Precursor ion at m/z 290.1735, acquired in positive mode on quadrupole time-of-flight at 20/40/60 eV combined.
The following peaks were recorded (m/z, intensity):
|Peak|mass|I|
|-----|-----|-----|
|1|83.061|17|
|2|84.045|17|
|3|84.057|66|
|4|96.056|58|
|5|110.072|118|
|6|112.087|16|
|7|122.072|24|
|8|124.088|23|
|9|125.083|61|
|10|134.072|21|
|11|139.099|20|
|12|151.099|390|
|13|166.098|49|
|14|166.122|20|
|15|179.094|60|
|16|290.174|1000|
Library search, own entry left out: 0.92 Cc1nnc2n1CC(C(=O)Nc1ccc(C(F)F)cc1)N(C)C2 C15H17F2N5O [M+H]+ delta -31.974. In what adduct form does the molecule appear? [M+H]+. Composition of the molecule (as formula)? C13H19N7O. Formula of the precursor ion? C13H20N7O+. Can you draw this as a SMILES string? CCn1cc(NC(=O)C2Cn3c(C)nnc3CN2C)cn1.
